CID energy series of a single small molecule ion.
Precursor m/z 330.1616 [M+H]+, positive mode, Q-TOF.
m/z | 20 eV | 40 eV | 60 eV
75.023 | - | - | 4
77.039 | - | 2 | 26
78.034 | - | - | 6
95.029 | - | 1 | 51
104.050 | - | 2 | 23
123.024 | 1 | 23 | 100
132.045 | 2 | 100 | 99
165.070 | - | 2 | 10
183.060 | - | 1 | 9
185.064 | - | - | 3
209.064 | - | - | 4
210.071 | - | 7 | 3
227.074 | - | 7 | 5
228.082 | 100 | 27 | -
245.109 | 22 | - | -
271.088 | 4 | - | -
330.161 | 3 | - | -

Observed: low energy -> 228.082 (C14H11FNO+) base peak; high energy -> 123.024 (C7H4FO+) base peak.
fragments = 245.109 C14H14FN2O+, 228.082 C14H11FNO+, 132.045 C8H6NO+, 123.024 C7H4FO+, 104.050 C7H6N+, 95.029 C6H4F+, 77.039 C6H5+
formula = C18H20FN3O2
smiles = N(Cc1cccc(NC(=O)c2ccc(F)cc2)c1)C(=O)NC(C)C
